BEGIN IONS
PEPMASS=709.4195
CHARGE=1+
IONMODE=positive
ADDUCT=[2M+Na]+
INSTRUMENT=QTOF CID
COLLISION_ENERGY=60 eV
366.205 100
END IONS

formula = C21H29NO3
